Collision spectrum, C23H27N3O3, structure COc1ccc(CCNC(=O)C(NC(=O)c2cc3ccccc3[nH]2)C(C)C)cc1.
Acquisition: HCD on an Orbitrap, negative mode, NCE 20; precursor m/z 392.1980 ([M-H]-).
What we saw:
mz = [240.1133, 241.0974, 258.1238, 275.1390, 293.1284, 392.1964];
intensity = [21, 37, 23, 63, 193, 999];
